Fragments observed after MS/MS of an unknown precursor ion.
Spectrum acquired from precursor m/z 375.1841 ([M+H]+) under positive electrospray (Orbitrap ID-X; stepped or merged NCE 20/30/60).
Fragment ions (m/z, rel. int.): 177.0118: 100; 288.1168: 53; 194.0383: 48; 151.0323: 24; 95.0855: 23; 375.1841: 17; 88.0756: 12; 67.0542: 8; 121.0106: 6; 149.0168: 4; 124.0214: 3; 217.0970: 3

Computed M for [M+H]+: 375.1841 - 1.0073 = 374.1768
40 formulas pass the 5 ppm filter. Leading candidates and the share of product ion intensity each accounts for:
C14H27ClN8S +0.1 ppm, 95%
C11H22N10O5 -1.7 ppm, 86%
C19H26N4O2S -2.2 ppm, 100%
C13H25F3N4O5 -2.4 ppm, 87%
C11H28ClFN8OS -3.0 ppm, 87%
Note: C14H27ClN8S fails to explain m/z 88.0756, but C19H26N4O2S accounts for it as C4H10NO+.
Most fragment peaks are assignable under C19H26N4O2S, so it is kept (-2.2 ppm, RDBE 9).
Reading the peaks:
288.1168 C15H18N3OS+, loss of morpholine (C4H9NO)
194.0383 C8H8N3OS+, loss of C11H19NO
177.0118 C8H5N2OS+, loss of C11H22N2O
151.0323 C7H7N2S+, loss of C12H20N2O2
149.0168 C7H5N2S+, loss of C12H22N2O2
95.0855 C7H11+, loss of C12H16N4O2S
88.0756 C4H10NO+, loss of C15H17N3OS
67.0542 C5H7+, loss of C14H20N4O2S
Identified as CC(NC(=O)c1ccc(-c2ccn[nH]2)s1)C1(N2CCOCC2)CCCC1 (molecular formula C19H26N4O2S).
